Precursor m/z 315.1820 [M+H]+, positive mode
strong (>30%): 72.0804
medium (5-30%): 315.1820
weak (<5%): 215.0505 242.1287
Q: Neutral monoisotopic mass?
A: 314.1743
Q: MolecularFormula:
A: C17H22N4O2
Q: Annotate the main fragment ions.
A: 242.1287 C14H16N3O+; 72.0804 C4H10N+
Q: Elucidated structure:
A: CN(C)C(=O)Cn1ccc2cc(NC(=O)N3CCCC3)ccc21
Q: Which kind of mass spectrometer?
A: Orbitrap ID-X
Q: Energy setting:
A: 20% (normalized)
